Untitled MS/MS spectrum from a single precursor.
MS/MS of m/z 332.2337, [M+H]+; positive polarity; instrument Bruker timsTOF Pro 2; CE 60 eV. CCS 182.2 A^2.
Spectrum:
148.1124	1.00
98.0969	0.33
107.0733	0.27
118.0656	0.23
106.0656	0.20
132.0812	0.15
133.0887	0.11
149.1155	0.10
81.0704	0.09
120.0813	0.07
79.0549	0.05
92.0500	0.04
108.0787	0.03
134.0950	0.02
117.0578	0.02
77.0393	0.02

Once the [M+H]+ adduct is accounted for, M = 332.2337 - 1.0073 = 331.2264 Da.
13 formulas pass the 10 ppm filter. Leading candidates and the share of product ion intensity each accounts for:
C12H29N9S -0.7 ppm, 80%
C19H29N3O2 +1.3 ppm, 94%
C12H26FN9O +6.0 ppm, 84%
C17H28F3N3 +8.7 ppm, 80%
C15H25N9 +9.5 ppm, 94%
Equally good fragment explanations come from C19H29N3O2 and C15H25N9. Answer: C19H29N3O2, with +1.3 ppm error and RDBE 7.
Proposed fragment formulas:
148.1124 C10H14N+, loss of C9H16N2O2
133.0887 C9H11N+, loss of C10H19N2O2
132.0812 C9H10N+, loss of C10H20N2O2
118.0656 C8H8N+, loss of C11H22N2O2
107.0733 C7H9N+, loss of C12H21N2O2
106.0656 C7H8N+, loss of C12H22N2O2
98.0969 C6H12N+, loss of C13H18N2O2
Portions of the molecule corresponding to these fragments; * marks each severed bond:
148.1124 *CC(C)(C)c1ncccc1C
133.0887 *C(C)(C)c1ncccc1C
132.0812 *C(C)(C)c1ncccc1C
98.0969 *NC(*)CC1CCC1
Identified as (2R)-3-cyclobutyl-2-acetamido-N-[2-methyl-2-(3-methylpyridin-2-yl)propyl]propanamide (C19H29N3O2); SMILES: Cc1cccnc1C(C)(C)CNC(=O)C(CC1CCC1)NC(C)=O
